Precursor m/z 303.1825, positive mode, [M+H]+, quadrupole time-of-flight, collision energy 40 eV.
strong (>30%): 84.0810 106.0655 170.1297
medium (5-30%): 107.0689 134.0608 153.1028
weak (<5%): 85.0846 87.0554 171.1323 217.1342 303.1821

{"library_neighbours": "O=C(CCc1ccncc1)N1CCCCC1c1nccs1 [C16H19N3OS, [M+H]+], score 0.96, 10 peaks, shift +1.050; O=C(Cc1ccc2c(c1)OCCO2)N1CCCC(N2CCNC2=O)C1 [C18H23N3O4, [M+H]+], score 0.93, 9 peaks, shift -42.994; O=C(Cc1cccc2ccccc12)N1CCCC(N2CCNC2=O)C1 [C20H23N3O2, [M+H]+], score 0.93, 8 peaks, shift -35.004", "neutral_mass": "302.1743", "formula": "C16H22N4O2", "diagnostic_ions": "84.0810 = tetrahydropyridinium (piperidine type)", "smiles": "O=C(CCc1ccncc1)N1CCCC(N2CCNC2=O)C1"}
